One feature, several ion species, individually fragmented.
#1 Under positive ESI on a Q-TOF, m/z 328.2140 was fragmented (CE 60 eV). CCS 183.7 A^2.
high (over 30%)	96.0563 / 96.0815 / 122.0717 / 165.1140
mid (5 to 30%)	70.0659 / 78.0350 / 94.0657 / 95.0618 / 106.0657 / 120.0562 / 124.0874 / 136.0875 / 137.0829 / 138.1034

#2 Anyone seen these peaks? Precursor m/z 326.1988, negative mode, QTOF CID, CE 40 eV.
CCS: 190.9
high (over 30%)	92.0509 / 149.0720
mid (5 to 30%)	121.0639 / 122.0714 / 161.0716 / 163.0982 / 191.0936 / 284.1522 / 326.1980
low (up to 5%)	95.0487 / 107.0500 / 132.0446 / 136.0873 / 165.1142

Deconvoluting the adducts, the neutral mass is 327.2067 from 328.2140 as [M+H]+; 327.2061 from 326.1988 as [M-H]-.
1. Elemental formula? C18H25N5O
2. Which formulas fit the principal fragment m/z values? from the [M+H]+ precursor, 165.1140 C8H13N4+, 122.0717 C6H8N3+, 106.0657 C7H8N+, 96.0815 C6H10N+, 96.0563 C4H6N3+
3. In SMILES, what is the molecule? CC(C)n1cnnc1C1CCCN(CC(=O)Nc2ccccc2)C1
